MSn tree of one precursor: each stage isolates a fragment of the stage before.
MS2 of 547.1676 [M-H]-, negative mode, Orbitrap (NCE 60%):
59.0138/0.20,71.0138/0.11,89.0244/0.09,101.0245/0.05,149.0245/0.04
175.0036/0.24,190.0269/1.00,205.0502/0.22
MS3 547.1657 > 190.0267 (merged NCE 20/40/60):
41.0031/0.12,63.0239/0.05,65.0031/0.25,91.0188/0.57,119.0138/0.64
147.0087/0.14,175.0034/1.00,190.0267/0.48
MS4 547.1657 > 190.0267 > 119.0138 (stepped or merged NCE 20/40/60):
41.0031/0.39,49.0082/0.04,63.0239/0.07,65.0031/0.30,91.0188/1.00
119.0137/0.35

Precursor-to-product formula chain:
C23H31O15- -(C13H25O11)-> C10H6O4- -(C3H3O2)-> C7H3O2-
{"formula": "C23H32O15", "smiles": "COc1cc(C=CC(=O)OC2C(O)C(CO)OC2(CO)OC2OC(CO)C(O)C(O)C2O)cc(OC)c1O", "name": "Sibiricose A6"}
